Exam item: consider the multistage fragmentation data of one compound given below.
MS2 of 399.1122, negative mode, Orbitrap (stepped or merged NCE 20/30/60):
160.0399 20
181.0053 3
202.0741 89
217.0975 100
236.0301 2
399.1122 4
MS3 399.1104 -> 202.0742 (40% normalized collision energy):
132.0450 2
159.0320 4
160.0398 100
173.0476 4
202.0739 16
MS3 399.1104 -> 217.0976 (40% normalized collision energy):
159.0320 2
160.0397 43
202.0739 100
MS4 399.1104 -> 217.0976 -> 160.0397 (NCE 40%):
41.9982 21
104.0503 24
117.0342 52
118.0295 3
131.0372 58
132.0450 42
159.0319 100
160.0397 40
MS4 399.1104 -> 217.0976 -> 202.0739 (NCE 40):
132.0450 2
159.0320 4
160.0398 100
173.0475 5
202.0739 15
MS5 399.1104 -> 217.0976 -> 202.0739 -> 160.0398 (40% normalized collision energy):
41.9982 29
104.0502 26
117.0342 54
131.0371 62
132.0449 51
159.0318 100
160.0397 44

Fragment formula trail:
C21H20ClN2O4- -(C10H10ClO2)-> C11H10N2O2-
C21H20ClN2O4- -(C9H7ClO2)-> C12H13N2O2- -(C3H7N)-> C9H6NO2-
C21H20ClN2O4- -(C9H7ClO2)-> C12H13N2O2- -(CH3)-> C11H10N2O2- -(C2H4N)-> C9H6NO2-
Q: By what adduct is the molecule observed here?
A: [M-H]-
Q: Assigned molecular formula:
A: C21H21ClN2O4
Q: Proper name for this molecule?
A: 1'-[2-(3-CHLORO-4-METHOXYPHENYL)ACETYL]-5-METHOXY-1,2-DIHYDROSPIRO[INDOLE-3,3'-PYRROLIDIN]-2-ONE
Q: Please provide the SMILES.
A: COc1ccc2c(c1)C1(CCN(C(=O)Cc3ccc(OC)c(Cl)c3)C1)C(=O)N2
